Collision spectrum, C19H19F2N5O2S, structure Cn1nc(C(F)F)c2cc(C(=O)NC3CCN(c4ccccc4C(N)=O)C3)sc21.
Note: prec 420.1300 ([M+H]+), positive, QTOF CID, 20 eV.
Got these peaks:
[(154.0662,5) (172.0768,100) (232.0360,5) [C8H8F2N3OS+] (403.1039,34) [C19H17F2N4O2S+] (420.1309,52) [C19H20F2N5O2S+]]
CCS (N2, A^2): 202.0
